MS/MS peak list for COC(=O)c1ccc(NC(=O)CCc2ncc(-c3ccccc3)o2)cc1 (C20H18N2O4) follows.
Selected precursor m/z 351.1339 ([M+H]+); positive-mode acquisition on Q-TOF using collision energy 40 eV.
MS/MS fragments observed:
158.061 100
103.055 57
200.071 18
117.071 7
172.077 6
188.071 4
Collision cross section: 195.4
